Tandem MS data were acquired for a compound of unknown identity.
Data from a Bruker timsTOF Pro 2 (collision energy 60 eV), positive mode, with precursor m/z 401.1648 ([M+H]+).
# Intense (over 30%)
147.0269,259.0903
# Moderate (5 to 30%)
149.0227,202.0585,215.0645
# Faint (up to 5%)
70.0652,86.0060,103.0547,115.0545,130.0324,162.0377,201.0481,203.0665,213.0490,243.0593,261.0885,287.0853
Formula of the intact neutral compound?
C20H24N4O3S
Give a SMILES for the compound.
NC(=O)C1CCCN1C(=O)Cc1sc(N2CCOCC2)nc1-c1ccccc1
